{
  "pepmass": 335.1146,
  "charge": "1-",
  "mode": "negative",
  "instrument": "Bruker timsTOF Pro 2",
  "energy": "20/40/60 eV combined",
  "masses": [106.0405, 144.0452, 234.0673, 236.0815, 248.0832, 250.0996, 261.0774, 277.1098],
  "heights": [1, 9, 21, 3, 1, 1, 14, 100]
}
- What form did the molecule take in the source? [M-H]-
- Write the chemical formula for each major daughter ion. 277.1098 C16H13N4O-, 261.0774 C15H9N4O-
- Give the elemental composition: C18H16N4O3
- Functional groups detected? carboxylic acid, benzene ring, pyrazole, pyrimidine
- Structure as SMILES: Cn1cc(-c2ccnc(C=Cc3ccc(OCC(=O)O)cc3)n2)cn1
